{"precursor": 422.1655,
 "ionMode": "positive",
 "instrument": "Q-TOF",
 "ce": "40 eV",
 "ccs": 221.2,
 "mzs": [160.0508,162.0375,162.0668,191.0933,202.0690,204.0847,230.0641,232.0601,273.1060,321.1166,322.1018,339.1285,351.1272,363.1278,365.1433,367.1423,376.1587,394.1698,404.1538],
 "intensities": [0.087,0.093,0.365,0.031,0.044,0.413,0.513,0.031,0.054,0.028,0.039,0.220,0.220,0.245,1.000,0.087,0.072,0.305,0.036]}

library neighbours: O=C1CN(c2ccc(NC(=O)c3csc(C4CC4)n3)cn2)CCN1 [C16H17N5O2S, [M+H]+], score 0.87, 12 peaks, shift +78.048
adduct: [M+H]+
neutral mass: 421.1572
formula: C22H23N5O2S
fragments: 394.1698 C21H24N5OS+; 365.1433 C20H21N4OS+; 363.1278 C20H19N4OS+; 351.1272 C19H19N4OS+; 339.1285 C18H19N4OS+; 230.0641 C13H12NOS+; 204.0847 C12H14NS+; 162.0668 C8H8N3O+
groups: amide, lactam, benzene ring, pyridine, piperazine, thiazole
smiles: CC(C)c1ccc(-c2nc(C(=O)Nc3ccc(N4CCNC(=O)C4)nc3)cs2)cc1
name: N-[6-(3-oxopiperazin-1-yl)pyridin-3-yl]-2-[4-(propan-2-yl)phenyl]-1,3-thiazole-4-carboxamide
